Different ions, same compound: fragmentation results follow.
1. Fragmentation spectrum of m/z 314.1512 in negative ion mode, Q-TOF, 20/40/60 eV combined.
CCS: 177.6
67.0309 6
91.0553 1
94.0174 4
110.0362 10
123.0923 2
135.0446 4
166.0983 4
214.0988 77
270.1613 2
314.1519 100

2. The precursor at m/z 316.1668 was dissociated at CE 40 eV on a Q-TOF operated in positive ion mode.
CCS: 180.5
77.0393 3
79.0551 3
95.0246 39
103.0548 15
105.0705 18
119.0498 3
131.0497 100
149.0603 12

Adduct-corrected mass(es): 315.1585 from 314.1512 as [M-H]-, 315.1595 from 316.1668 as [M+H]+.
Formula	C17H21N3O3
Fragments	from the [M+H]+ precursor, 149.0603 C9H9O2+, 131.0497 C9H7O+, 105.0705 C8H9+, 103.0548 C8H7+, 95.0246 C4H3N2O+
Smiles	O=C(NCCc1ccc(C(=O)O)cc1)c1cnn(C(C)(C)C)c1
